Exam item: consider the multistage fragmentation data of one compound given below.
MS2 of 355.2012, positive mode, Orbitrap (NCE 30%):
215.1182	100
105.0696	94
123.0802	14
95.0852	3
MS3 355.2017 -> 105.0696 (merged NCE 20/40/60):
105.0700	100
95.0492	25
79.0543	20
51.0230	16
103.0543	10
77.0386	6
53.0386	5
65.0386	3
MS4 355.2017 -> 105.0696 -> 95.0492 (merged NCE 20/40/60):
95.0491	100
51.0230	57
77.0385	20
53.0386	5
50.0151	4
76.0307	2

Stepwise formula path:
C21H27N2O3+ -(C13H18N2O3)-> C8H9+
ADDUCT: [M+H]+
FORMULA: C21H26N2O3
SMILES: Cc1ccc(Cn2cccc(NC(=O)CC3(O)CCCCC3)c2=O)cc1
